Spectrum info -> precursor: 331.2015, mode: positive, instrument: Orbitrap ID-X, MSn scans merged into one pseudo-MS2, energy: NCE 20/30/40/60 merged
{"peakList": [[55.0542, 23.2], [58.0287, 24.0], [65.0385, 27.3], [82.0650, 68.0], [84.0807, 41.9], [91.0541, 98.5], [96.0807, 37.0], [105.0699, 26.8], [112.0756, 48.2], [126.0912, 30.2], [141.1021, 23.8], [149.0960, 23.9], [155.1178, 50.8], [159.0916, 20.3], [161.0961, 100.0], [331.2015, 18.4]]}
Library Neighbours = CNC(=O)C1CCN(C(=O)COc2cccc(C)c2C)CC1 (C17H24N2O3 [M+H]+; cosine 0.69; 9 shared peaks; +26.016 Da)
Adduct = [M+H]+
Neutral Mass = 330.1943
Candidate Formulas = C19H26N2O3 (-0.4 ppm), C16H30ClF3O (+1.5 ppm), C14H27ClN6O (+2.2 ppm), C14H29F3N2OS (-3.2 ppm), C12H23FN8O2 (+4.3 ppm); 15 CHNOPSFCl formulas within 5 ppm
Formula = C19H26N2O3
Groups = amide; benzene ring; piperidine
Smiles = CNC(=O)C1CCN(C(=O)COc2ccc3c(c2)CCCC3)CC1
